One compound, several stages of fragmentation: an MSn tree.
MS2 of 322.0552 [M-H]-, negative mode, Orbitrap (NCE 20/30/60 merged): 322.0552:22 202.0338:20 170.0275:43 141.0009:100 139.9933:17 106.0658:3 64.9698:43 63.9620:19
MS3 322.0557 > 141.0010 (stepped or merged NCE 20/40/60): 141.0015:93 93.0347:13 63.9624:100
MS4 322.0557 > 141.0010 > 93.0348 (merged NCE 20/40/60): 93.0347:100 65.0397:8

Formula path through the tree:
C15H13FNO4S- -(C9H8FNO2)-> C6H5O2S- -(OS)-> C6H5O-
Formula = C15H14FNO4S
Smiles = CN(Cc1ccc(F)cc1)S(=O)(=O)c1ccc(C(=O)O)cc1
